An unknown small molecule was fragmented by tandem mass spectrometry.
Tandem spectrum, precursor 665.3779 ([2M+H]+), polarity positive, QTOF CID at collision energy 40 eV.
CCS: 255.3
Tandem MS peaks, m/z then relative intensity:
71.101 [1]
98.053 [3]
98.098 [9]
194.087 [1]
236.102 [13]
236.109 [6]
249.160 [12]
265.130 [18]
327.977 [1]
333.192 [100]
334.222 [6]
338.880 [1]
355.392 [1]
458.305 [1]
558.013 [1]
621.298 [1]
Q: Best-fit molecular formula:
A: C17H24N4O3
Q: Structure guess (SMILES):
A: Cc1nc(C2(NC(=O)C3CC(=O)N(C4CCCC4)C3)CCC2)no1
Q: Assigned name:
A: 1-cyclopentyl-N-[1-(5-methyl-1,2,4-oxadiazol-3-yl)cyclobutyl]-5-oxopyrrolidine-3-carboxamide
